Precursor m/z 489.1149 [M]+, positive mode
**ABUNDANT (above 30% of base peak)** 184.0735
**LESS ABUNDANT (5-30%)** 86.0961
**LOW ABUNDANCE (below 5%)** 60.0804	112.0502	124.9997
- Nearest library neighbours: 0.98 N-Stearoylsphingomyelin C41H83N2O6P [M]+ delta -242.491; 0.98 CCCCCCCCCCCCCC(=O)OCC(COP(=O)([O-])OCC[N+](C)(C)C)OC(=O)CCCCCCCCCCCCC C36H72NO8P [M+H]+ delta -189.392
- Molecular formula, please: C14H27N4O11P2+
- Note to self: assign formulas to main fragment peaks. 184.0735 C5H15NO4P+, 124.9997 C2H6O4P+, 112.0502 C4H6N3O+, 86.0961 C5H12N+, 60.0804 C3H10N+
- Chemical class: Pyrimidine ribonucleotides
- Give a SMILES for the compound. C[N+](C)(C)CCOP(=O)(O)OP(=O)(O)OCC1OC(n2ccc(N)nc2=O)C(O)C1O
- Record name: CDP-choline
- MS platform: Orbitrap ID-X
- Collision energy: NCE 60%
